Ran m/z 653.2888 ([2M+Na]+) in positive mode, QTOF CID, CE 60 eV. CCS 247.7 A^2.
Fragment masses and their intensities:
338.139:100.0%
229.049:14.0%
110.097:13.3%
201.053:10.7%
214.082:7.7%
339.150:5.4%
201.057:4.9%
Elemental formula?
C16H18FN5O
Identify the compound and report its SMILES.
O=C(Nc1ccn(-c2ccc(F)cn2)n1)C12CCCN1CCC2
